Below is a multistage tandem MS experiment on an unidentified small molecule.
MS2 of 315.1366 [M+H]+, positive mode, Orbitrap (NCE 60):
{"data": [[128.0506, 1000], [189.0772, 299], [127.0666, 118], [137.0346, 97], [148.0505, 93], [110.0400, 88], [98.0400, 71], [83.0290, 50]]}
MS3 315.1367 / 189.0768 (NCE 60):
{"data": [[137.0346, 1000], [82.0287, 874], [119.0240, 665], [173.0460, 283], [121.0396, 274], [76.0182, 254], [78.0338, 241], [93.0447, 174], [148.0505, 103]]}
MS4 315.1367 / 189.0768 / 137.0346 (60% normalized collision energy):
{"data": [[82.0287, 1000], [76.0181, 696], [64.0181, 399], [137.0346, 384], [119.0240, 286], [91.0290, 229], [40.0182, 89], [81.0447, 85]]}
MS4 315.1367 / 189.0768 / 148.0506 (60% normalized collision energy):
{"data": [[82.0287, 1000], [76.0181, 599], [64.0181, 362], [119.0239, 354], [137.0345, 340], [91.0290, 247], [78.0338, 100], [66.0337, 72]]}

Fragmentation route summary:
C15H16FN6O+, minus C6H7FN2 gives C9H9N4O+, minus C2H3N gives C7H6N3O+
Formula: C15H15FN6O
Which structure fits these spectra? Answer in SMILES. Cc1nn(C)c2ncc(NC(=O)NCc3ncccc3F)cc12
